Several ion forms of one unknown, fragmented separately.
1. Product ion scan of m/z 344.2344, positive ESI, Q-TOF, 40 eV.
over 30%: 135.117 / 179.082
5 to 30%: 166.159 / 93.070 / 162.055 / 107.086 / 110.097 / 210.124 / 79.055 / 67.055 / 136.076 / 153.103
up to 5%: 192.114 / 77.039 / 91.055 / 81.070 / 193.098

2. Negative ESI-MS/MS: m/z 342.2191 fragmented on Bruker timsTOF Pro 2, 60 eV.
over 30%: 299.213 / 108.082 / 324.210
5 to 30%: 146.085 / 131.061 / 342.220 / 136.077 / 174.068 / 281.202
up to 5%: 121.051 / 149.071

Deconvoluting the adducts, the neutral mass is 343.2271 from 344.2344 as [M+H]+; 343.2264 from 342.2191 as [M-H]-.
{"formula": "C20H29N3O2", "fragments": "from the [M+H]+ precursor, 179.082 C9H11N2O2+, 166.159 C11H20N+, 162.055 C9H8NO2+, 135.117 C10H15+, 93.070 C7H9+", "smiles": "CCc1c(C(=O)N(C)C2C3CC4CC(C3)CC2C4)[nH]c(C)c1C(N)=O", "name": "N2-(adamantan-2-yl)-3-ethyl-N2,5-dimethyl-1H-pyrrole-2,4-dicarboxamide"}
